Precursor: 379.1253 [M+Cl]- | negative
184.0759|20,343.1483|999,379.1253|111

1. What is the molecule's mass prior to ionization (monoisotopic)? 344.1558
2. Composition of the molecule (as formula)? C19H24N2O2S
3. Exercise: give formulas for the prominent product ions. 343.1483 C19H23N2O2S-
4. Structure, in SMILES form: CC(C)OCCCNC(=S)Nc1ccc(Oc2ccccc2)cc1
5. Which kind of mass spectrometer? Orbitrap ID-X
6. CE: 15% (normalized)
